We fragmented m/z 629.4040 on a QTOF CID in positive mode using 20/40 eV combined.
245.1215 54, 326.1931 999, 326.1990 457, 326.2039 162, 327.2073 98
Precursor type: [2M+Na]+. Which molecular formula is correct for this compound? C16H25N5O. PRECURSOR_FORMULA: C32H50N10NaO2+. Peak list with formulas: 326.1931 C16H25N5NaO+.
